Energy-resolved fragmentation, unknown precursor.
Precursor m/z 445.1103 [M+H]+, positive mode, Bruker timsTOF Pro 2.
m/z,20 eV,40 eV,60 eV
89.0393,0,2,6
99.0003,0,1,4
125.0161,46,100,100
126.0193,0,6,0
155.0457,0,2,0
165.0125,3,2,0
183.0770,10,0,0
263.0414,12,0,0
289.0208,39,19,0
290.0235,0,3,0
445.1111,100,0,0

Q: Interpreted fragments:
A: 289.0208 C14H10ClN2OS+, 263.0414 C13H12ClN2S+
Q: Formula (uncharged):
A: C21H21ClN4O3S
Q: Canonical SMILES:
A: Cc1nn(Cc2ccc(Cl)cc2)c2sc(C(=O)N3CCC4(CC3)COC(=O)N4)cc12
